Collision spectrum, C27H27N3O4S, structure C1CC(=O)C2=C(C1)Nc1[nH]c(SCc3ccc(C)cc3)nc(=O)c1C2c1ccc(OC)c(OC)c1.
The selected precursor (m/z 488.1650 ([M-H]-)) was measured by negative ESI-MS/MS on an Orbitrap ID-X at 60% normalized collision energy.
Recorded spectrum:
[57.9750,863] | [187.0497,102] <C10H7N2O2-> | [214.0605,999] <C11H8N3O2-> | [246.0327,143] <C11H8N3O2S-> | [280.0708,158] <C15H10N3O3-> | [281.0794,84] | [283.1074,126] | [295.0701,377] <C16H11N2O4-> | [304.0704,110] <C17H10N3O3-> | [306.0857,107] <C17H12N3O3-> | [308.1024,92] <C17H14N3O3-> | [322.0813,972] <C17H12N3O4-> | [325.1173,257] | [336.0970,211] <C18H14N3O4-> | [337.1040,147] | [352.1281,156] <C19H18N3O4->.
